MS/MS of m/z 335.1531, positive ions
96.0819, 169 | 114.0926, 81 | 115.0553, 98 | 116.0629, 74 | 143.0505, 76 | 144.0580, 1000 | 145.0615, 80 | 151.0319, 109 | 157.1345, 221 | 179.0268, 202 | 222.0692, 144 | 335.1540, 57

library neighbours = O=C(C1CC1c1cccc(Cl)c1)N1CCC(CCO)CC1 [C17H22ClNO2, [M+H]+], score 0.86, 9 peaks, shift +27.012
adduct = [M+H]+
formula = C18H23ClN2O2
precursor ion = C18H24ClN2O2+
fragments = 179.0268 C10H8ClO+; 157.1345 C8H17N2O+; 96.0819 C6H10N+
groups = amide; tertiary amine; benzene ring; piperidine; morpholine; aryl chloride
smiles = CN1CCC2OCCN(C(=O)C3CC3c3cccc(Cl)c3)C2C1
instrument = Bruker timsTOF Pro 2
collision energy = 40 eV
ccs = 188.8
